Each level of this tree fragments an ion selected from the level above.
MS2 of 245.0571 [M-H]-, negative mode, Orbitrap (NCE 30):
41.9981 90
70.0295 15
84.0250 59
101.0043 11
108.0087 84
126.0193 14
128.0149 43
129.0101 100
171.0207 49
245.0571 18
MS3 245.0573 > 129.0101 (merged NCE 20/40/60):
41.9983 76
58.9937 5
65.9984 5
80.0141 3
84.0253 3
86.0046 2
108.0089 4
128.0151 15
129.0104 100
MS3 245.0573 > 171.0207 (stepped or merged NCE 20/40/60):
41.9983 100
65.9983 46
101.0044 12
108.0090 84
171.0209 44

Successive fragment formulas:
C9H10FN2O5- -(C5H8O3)-> C4H2FN2O2-
C9H10FN2O5- -(C3H6O2)-> C6H4FN2O3-
1. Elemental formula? C9H11FN2O5
2. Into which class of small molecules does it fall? 5-deoxyribonucleosides
3. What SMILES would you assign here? CC1OC(n2cc(F)c(=O)[nH]c2=O)C(O)C1O
4. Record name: doxifluridine
